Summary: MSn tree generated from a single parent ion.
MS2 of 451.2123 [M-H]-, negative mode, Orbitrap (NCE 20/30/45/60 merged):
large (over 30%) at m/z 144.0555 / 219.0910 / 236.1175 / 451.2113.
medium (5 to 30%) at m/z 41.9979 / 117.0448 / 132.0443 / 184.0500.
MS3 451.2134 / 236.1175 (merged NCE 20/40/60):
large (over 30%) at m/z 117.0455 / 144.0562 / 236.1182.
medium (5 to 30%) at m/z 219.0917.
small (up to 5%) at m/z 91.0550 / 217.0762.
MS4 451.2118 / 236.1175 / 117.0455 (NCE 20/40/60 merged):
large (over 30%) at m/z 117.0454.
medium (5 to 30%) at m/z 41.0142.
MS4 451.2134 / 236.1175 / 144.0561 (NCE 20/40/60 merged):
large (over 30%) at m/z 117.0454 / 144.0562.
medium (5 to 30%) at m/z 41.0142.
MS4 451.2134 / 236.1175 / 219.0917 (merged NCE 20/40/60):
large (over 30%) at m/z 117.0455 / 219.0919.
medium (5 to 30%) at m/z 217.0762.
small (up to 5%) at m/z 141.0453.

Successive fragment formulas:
C28H27N4O2-, minus C13H13NO2 gives C15H14N3-, minus C8H9N gives C7H5N2-
C28H27N4O2-, minus C13H13NO2 gives C15H14N3-, minus C7H8 gives C8H6N3-
C28H27N4O2-, minus C13H13NO2 gives C15H14N3-, minus H3N gives C15H11N2-
1. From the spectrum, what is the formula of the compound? C28H28N4O2
2. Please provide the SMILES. c1cccc2c1C(=O)N(C(C(=O)NC(Cc1ccccc1)c1nc3ccccc3[nH]1)C(C)C)C2
